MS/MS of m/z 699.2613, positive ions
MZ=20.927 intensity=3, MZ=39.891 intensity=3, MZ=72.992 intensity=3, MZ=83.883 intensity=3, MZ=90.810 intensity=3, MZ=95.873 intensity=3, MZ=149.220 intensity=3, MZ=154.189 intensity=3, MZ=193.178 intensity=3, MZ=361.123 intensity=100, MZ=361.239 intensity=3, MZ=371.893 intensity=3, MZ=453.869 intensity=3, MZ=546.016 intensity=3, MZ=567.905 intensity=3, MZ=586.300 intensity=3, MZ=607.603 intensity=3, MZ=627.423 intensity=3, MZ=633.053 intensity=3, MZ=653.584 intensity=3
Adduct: [2M+Na]+
Neutral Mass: 338.1354
Formula: C16H17F3N4O
Smiles: c1cc(C(F)(F)F)n(-c2cccc(C(=O)N3CCC(N)CC3)c2)n1
Instrument: Bruker timsTOF Pro 2
Collision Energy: 40 eV
Ccs: 251.0
